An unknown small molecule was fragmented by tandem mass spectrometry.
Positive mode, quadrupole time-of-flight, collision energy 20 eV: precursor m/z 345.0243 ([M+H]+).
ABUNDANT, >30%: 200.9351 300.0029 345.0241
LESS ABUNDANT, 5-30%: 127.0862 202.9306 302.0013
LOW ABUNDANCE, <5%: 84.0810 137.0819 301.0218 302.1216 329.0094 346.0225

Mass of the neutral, [M+H]+ basis: 345.0243 - 1.0073 = 344.0170 Da
Elemental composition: C13H14BrFN2O3, -0.5 ppm, RDBE 7.
Formulas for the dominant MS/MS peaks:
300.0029 C12H12BrFNO2+, loss of formamide (or NH3 + CO) (CH3NO)
200.9351 C7H3BrFO+, loss of C6H12N2O2
127.0862 C6H11N2O+, loss of C7H4BrFO2
Fragment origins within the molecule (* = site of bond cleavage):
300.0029 *C1(O)CCCN(C(=O)c2ccc(F)cc2Br)C1
200.9351 *C(=O)c1ccc(F)cc1Br
127.0862 *N1CCCC(*)(C(N)=O)C1
ID: NC(=O)C1(O)CCCN(C(=O)c2ccc(F)cc2Br)C1  FORMULA: C13H14BrFN2O3
